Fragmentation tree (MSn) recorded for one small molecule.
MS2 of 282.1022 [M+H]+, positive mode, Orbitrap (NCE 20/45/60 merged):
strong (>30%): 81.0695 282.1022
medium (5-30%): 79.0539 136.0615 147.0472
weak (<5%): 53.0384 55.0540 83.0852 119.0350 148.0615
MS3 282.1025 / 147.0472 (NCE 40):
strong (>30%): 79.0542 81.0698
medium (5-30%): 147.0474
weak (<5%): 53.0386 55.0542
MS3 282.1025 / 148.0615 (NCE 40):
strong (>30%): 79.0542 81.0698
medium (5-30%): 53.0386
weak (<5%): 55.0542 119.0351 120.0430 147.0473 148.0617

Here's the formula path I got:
C11H16N5O2S+, minus C5H5N5 gives C6H11O2S+
C11H16N5O2S+, minus C5H10O2S gives C6H6N5+
1. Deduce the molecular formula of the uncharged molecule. C11H15N5O2S
2. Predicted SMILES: C1CS(=O)(=O)CCC1CNc1ncnc2[nH]ncc12
